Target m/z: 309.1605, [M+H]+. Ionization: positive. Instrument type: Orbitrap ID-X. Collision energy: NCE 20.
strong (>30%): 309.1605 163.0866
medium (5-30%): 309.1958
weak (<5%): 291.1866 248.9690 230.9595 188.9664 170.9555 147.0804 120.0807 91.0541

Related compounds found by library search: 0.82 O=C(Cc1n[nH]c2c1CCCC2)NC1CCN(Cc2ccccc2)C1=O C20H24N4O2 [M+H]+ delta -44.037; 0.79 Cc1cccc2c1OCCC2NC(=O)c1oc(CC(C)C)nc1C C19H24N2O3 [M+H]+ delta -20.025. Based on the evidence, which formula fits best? C19H20N2O2. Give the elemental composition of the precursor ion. C19H21N2O2+. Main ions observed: 163.0866 C9H11N2O+. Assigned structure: O=C(CCCc1ccccc1)Nc1ccc2c(c1)C(=O)NCC2.
